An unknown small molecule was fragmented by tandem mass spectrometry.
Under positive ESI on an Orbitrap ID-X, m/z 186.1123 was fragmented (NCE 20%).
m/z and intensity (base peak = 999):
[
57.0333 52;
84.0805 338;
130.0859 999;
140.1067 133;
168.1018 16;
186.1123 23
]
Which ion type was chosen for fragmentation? [M+H]+. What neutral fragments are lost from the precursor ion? CH2O2 (formic acid (or H2O + CO)) to 140.1067. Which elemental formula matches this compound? C9H15NO3. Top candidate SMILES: CCC(=O)N1CCCCC1C(=O)O.
